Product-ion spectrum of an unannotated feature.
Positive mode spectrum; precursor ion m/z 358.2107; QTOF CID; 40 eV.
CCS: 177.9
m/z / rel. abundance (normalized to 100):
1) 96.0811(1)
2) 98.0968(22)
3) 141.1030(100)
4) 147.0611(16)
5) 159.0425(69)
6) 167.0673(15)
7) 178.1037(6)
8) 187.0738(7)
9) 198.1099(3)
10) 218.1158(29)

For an [M+H]+ ion, the uncharged species has mass 358.2107 - 1.0073 = 357.2034 Da.
formula_candidates=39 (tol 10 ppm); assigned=C18H26F3N3O; error=+1.8 ppm; rdbe=6
Breaking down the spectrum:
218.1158 C11H15F3N+, loss of C7H12N2O
187.0738 C10H10F3+, loss of C8H17N3O
159.0425 C8H6F3+, loss of C10H21N3O
141.1030 C7H13N2O+, loss of C11H14F3N
98.0968 C6H12N+, loss of C12H15F3N2O
Substructures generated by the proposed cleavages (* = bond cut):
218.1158 *N(C)C(C)Cc1ccccc1C(F)(F)F
187.0738 *C(C)Cc1ccccc1C(F)(F)F
159.0425 *Cc1ccccc1C(F)(F)F
141.1030 *C(=O)NCC1CCNCC1
This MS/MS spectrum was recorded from C(c1ccccc1C(F)(F)F)C(C)N(C)C(=O)NCC1CCNCC1, which has the formula C18H26F3N3O.
